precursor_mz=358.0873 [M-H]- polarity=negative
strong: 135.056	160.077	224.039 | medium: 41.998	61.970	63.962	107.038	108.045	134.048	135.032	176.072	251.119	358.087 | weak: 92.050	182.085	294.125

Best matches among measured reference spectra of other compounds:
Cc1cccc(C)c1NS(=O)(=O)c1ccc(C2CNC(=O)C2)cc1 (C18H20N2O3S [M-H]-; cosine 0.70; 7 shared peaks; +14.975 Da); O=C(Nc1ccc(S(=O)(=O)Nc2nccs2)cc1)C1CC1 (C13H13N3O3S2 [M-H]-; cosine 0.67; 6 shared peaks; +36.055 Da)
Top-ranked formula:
C17H17N3O4S
Fingerprint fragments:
41.998 = cyanate
Give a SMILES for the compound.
O=C1CCCN1c1ccc(S(=O)(=O)Nc2cnc3c(c2)CCO3)cc1
Instrument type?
Orbitrap ID-X
Energy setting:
NCE 60
